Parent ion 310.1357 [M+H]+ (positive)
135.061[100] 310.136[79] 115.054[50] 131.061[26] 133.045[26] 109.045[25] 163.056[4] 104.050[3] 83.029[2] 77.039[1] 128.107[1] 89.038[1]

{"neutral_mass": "309.1277", "candidate_formulas": "C9H19N5O7 (-0.1 ppm), C18H16FN3O (+2.2 ppm), C17H21ClFNO (-3.7 ppm), C13H25ClNO3P (+7.7 ppm); 33 CHNOPSFCl formulas within 10 ppm", "formula": "C18H16FN3O", "groups": "amide; benzene ring; imidazole; aryl fluoride", "smiles": "O=C(NCc1nc2ccccc2[nH]1)C1(c2ccc(F)cc2)CC1", "instrument": "Bruker timsTOF Pro 2", "collision_energy": "20/40/60 eV combined", "ccs": "177.2"}
